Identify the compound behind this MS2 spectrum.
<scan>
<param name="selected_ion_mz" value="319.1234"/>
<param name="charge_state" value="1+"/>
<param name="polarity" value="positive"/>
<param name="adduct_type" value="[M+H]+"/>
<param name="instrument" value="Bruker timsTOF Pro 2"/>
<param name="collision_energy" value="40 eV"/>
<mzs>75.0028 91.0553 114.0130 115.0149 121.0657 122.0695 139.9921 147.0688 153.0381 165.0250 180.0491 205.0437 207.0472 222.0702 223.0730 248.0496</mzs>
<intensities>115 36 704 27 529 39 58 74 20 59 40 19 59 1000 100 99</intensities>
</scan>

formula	C15H18N4O2S
groups	methoxy, urea, benzene ring
smiles	COc1cccc(Cc2nnc(NC(=O)NCC3CC3)s2)c1
